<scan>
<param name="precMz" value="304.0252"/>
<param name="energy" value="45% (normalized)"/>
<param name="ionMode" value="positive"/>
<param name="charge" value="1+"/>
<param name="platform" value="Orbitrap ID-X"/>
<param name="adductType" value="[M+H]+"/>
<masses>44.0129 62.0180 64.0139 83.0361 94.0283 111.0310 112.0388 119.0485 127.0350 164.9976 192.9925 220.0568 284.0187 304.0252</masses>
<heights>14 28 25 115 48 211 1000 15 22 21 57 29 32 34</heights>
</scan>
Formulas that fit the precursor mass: C8H14ClNO7S (-0.1 ppm), C10H2F5N5O (-0.1 ppm), C12H8F3NO3S (+0.7 ppm), C9H10ClN5O3S (-4.5 ppm); 31 CHNOPSFCl formulas within 5 ppm
Composition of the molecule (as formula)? C12H8F3NO3S
Please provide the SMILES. c1ccc(S(=O)(=O)c2ccc(O)cn2)cc1C(F)(F)F
What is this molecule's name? 6-{[3-(trifluoromethyl)phenyl]sulfonyl}-3-pyridinol
